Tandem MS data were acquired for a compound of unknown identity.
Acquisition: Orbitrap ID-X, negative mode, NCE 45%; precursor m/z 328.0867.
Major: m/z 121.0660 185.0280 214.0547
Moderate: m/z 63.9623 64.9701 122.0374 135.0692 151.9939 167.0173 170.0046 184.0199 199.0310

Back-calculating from [M-H]-, 328.0867 + 1.0073 yields a neutral mass of 329.0940 Da.
Against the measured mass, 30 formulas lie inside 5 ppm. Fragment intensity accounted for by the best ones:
C11H20FNO7S -1.4 ppm, 89%
C14H19NO6S +2.0 ppm, 96%
C12H21F2NO3S2 +2.7 ppm, 89%
The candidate C14H19NO6S wins on explained fragment intensity; error +2.0 ppm, RDBE 6.
Candidate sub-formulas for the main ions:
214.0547 C9H12NO3S-, loss of C5H6O3
199.0310 C8H9NO3S-, loss of C6H9O3
185.0280 C8H9O3S-, loss of C6H9NO3
170.0046 C7H6O3S-, loss of C7H12NO3
167.0173 C8H7O2S-, loss of C6H11NO4
151.9939 C7H4O2S-, loss of C7H14NO4
121.0660 C8H9O-, loss of C6H9NO5S
64.9701 HO2S-, loss of C14H17NO4
63.9623 O2S-, loss of C14H18NO4
Formula C14H19NO6S - structure COc1ccc(S(=O)(=O)N(C)C2CCOC2)c(CC(=O)O)c1.
